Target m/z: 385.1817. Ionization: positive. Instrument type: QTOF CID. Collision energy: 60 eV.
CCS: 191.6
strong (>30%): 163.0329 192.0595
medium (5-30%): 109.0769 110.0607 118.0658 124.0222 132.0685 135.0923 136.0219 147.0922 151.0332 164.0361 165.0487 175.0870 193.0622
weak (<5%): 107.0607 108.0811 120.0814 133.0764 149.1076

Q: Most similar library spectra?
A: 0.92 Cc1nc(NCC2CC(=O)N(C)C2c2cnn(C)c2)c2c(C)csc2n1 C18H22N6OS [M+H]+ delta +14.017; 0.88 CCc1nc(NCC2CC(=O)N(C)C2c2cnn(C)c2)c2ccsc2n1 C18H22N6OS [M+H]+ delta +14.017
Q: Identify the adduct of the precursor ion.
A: [M+H]+
Q: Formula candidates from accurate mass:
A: C19H24N6OS (+3.1 ppm), C16H30FO7P (+8.1 ppm), C19H21FN6O2 (+8.9 ppm); 89 CHNOPSFCl formulas within 10 ppm
Q: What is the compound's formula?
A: C19H24N6OS
Q: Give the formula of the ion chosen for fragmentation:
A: C19H25N6OS+
Q: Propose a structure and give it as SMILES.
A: Cc1nc(NCC2CC(=O)N(C)C2c2cnn(C)c2C)c2c(C)csc2n1
